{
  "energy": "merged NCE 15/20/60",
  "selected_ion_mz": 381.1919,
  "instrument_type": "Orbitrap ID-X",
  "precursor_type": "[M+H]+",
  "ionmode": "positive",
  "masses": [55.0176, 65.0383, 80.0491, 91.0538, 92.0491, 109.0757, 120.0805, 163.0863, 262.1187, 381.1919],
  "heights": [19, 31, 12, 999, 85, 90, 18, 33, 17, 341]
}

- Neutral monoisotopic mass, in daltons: 380.1848
- Proposed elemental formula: C21H24N4O3
- Determine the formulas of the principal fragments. 109.0757 C6H9N2+, 92.0491 C6H6N+, 91.0538 C7H7+
- Output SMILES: O=C(CCNC(=O)C1CC(=O)N(Cc2ccccc2)C1)NCc1cccnc1
